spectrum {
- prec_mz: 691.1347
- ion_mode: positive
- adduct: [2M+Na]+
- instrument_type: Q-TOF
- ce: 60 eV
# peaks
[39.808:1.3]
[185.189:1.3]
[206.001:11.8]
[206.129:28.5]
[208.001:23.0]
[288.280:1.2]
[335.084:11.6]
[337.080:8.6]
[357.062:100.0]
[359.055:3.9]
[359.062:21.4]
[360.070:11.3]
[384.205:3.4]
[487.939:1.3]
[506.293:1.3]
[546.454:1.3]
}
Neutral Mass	334.0720
Formula	C16H15ClN2O4
Fragments	206.001 C10H5ClNO2+
Name	1-[5-(2-chlorophenyl)-1,3-oxazole-4-carbonyl]-3-methylpyrrolidine-3-carboxylic acid
Smiles	CC1(C(=O)O)CCN(C(=O)c2ncoc2-c2ccccc2Cl)C1
